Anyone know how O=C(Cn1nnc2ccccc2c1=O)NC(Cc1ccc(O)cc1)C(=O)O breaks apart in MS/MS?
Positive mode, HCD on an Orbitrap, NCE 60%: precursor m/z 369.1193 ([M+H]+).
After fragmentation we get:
91.054 [15%]; 95.049 [27%]; 104.049 [10%]; 105.033 [11%]; 107.049 [100%]; 119.049 [17%]; 120.044 [22%]; 120.080 [10%]; 121.028 [43%]; 123.044 [10%]; 131.049 [8%]; 132.044 [56%]; 134.060 [9%]; 146.060 [20%]; 148.075 [28%]; 221.059 [11%]
